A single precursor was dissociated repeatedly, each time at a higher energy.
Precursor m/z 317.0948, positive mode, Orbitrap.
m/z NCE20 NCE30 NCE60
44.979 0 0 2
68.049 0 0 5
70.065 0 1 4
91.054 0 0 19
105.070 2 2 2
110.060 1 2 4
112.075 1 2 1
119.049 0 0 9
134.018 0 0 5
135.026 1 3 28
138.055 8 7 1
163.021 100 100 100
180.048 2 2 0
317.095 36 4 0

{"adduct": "[M+H]+", "fragments": "163.021 C9H7OS+, 135.026 C8H7S+", "formula": "C16H16N2O3S", "smiles": "Cc1noc(C)c1CC(=O)NCc1cc(-c2ccco2)cs1"}
